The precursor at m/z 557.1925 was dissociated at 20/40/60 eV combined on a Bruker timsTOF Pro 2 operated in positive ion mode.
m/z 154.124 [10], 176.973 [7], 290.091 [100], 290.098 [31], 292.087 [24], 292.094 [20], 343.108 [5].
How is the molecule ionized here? [2M+Na]+. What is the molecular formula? C14H18ClNO2. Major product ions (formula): 290.091 C14H18ClNNaO2+. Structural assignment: CCCN(CC1CC1)C(=O)c1ccc(Cl)cc1O.
